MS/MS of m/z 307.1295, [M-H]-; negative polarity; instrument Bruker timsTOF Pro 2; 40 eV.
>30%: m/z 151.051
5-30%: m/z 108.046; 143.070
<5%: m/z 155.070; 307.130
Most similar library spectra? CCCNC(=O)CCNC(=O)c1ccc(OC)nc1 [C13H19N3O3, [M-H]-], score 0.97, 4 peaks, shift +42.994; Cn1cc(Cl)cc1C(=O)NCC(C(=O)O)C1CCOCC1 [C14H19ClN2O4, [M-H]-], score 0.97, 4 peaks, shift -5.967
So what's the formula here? C15H20N2O5
What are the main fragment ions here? 151.051 C7H7N2O2-, 143.070 C7H11O3-, 108.046 C6H6NO-
From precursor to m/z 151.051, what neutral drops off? C8H12O3
Determine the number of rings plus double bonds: 7
2D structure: Cn1cc(C(=O)NCC(C(=O)O)C2CCOCC2)ccc1=O
Putative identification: 3-[(1-methyl-6-oxo-1,6-dihydropyridin-3-yl)formamido]-2-(oxan-4-yl)propanoic acid
